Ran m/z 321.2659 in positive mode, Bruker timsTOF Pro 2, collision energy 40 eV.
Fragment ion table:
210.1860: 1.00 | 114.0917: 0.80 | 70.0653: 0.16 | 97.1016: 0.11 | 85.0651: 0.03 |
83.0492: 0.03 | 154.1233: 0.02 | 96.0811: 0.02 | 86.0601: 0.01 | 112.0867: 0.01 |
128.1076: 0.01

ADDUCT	[M+H]+
FORMULA	C18H32N4O
RDBE	5
SMILES	CCc1nnc(CN(CC2CCCO2)C2CCC(C)CC2)n1C
